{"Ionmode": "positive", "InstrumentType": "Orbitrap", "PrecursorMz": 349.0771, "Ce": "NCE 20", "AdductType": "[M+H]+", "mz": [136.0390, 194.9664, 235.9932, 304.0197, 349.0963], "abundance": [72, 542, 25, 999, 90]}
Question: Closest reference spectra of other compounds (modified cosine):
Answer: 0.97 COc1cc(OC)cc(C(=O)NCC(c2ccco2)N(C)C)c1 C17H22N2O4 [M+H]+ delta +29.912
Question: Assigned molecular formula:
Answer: C17H17ClN2O2S
Question: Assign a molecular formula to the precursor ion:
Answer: C17H18ClN2O2S+
Question: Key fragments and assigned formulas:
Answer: 304.0197 C15H11ClNO2S+; 194.9664 C9H4ClOS+; 136.0390 C7H6NO2+
Question: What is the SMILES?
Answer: CN(C)C(CNC(=O)c1sc2ccccc2c1Cl)c1ccco1
